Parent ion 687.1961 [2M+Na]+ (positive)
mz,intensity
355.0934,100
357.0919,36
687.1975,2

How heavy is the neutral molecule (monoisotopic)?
332.1040
What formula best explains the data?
C16H17ClN4O2
Instrument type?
Bruker timsTOF Pro 2
CE:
20 eV
Collision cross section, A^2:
259.9
